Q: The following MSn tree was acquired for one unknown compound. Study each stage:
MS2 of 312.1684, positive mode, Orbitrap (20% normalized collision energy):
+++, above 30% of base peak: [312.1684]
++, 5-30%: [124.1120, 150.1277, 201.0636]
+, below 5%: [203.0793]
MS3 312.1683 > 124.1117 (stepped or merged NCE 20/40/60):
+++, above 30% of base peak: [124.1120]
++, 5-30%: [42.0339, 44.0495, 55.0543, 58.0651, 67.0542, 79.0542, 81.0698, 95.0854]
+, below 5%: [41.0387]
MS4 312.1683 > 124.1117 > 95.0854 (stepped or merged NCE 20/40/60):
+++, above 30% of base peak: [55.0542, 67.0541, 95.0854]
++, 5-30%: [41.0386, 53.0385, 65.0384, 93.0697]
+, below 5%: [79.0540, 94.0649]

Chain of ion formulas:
C16H21F3N3+ -(C8H7F3N2)-> C8H14N+ -(CH3N)-> C7H11+
adduct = [M+H]+
formula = C16H20F3N3
smiles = FC(F)(F)c1cccnc1N1CC(N2CC3CCCC3C2)C1
